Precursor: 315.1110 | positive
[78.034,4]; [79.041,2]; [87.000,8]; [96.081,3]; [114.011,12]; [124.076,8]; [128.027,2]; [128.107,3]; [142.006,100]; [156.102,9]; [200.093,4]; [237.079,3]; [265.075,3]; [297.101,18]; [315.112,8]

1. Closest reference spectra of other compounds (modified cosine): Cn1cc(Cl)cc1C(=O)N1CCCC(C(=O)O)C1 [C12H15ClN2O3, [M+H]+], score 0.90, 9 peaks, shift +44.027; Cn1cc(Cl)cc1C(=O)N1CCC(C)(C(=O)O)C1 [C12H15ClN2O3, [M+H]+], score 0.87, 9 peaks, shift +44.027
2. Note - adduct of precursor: [M+H]+
3. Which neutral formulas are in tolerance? C13H11FN8O (-0.8 ppm), C14H19ClN2O4 (+1.2 ppm), C8H11F5N8 (+3.3 ppm), C10H12F2N8O2 (-4.5 ppm), C14H20Cl2N4 (-8.8 ppm); 54 CHNOPSFCl formulas within 10 ppm
4. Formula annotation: C14H19ClN2O4
5. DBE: 6
6. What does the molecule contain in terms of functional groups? carboxylic acid; amide; methoxy; piperidine; aryl chloride
7. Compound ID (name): 1-(4-chloro-1-methyl-1H-pyrrole-2-carbonyl)-3-(methoxymethyl)piperidine-3-carboxylic acid
8. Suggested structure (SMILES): COCC1(C(=O)O)CCCN(C(=O)c2cc(Cl)cn2C)C1
9. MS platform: Bruker timsTOF Pro 2
10. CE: stepped 20/40/60 eV
11. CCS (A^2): 168.9
